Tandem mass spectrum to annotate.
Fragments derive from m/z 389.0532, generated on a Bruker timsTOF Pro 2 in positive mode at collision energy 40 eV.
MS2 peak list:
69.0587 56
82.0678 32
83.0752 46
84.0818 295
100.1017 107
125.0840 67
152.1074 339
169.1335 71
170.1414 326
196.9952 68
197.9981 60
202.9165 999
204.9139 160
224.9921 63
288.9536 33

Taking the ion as [M+H]+, the neutral mass is 389.0532 - 1.0073 = 388.0459 Da.
Elemental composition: C15H21BrN2O3S, +0.8 ppm, RDBE 6.
Subformula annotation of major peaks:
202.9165 C6H4BrOS+, loss of C9H18N2O2
170.1414 C9H18N2O+, loss of C6H4BrO2S
169.1335 C9H17N2O+, loss of C6H5BrO2S
152.1074 C9H14NO+, loss of C6H8BrNO2S
84.0818 C5H10N+, loss of C10H12BrNO3S; tetrahydropyridinium (piperidine type)
Formula C15H21BrN2O3S - structure CC(C)(C(=O)N1CCCC(N)C1)S(=O)(=O)c1ccc(Br)cc1.
